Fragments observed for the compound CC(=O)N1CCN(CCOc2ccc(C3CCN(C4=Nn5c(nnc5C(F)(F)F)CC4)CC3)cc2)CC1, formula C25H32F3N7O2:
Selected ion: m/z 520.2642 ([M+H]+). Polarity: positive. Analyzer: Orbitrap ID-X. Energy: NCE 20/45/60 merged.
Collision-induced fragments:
mz	I(rel) [%]	label
113.1071	100	C6H13N2+
155.1177	48	C8H15N2O+
112.0754	46	C6H10NO+
520.2637	36	C25H33F3N7O2+
70.0648	20	C4H8N+
56.0493	18	C3H6N+
99.0914	17	C5H11N2+
141.1021	16	C7H13N2O+
478.2522	14	C23H31F3N7O+
84.0805	13	C5H10N+
84.0679	9	C4H8N2+
86.0598	6	C4H8NO+
85.0756	6	C4H9N2+
58.0649	6	C3H8N+
315.2180	6	C18H27N4O+
71.0726	6	C4H9N+
97.0758	5	C5H9N2+
68.0492	5	C4H6N+
418.2350	4	C23H28N7O+
86.0835	4	C4H10N2+
